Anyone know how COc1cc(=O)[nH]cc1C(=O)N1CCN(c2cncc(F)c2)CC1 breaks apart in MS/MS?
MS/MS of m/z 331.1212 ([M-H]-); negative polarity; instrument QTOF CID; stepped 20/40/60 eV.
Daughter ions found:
149.0352 5
176.0227 8
191.0463 48
331.1208 100
